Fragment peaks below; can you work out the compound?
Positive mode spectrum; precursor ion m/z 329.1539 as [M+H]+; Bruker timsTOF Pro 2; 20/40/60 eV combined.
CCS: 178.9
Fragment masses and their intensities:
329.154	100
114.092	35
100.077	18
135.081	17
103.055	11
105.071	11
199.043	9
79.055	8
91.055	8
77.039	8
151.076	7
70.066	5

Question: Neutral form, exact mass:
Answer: 328.1457
Question: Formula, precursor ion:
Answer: C15H25N2O4S+
Question: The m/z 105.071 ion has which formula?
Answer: C8H9+
Question: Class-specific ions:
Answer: 100.077 = methylene-morpholinium; 91.055 = benzyl/tropylium; 77.039 = phenyl
Question: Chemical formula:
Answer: C15H24N2O4S
Question: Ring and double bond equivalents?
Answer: 5
Question: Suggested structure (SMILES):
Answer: CCc1cc(S(=O)(=O)NCCN2CCOCC2)ccc1OC
Question: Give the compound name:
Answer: 3-ethyl-4-methoxy-N-[2-(morpholin-4-yl)ethyl]benzene-1-sulfonamide
